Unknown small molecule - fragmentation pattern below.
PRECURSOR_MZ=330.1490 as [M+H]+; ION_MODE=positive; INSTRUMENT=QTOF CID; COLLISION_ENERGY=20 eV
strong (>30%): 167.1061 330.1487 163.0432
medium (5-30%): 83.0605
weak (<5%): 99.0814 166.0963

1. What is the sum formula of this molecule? C14H23N3O4S
2. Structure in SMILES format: Cn1cc(C2CN(S(=O)(=O)CC3CCOCC3)CCO2)cn1
